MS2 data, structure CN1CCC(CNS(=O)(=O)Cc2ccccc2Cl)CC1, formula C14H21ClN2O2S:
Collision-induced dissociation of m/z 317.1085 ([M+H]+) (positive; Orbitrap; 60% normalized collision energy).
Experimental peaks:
83.073 | 4;
96.080 | 4;
98.096 | 6;
99.104 | 3;
110.096 | 8;
112.112 | 14;
125.015 | 100
